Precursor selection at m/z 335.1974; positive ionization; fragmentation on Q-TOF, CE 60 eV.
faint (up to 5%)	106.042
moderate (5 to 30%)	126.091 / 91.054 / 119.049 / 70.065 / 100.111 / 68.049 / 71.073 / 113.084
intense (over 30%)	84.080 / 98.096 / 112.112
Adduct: [M+H]+
Neutral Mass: 334.1893
Precursor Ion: C18H27N2O4+
Fragments: 126.091 C7H12NO+; 119.049 C8H7O+; 112.112 C7H14N+; 100.111 C6H14N+; 98.096 C6H12N+; 91.054 C7H7+; 84.080 C5H10N+; 70.065 C4H8N+
Diagnostic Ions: 91.054 = benzyl/tropylium; 84.080 = tetrahydropyridinium (piperidine type)
Formula: C18H26N2O4
Rdbe: 7
Groups: amide; alcohol; benzene ring; piperidine
Smiles: CC1CCN(C(=O)COc2ccc(CC(=O)NCCO)cc2)CC1
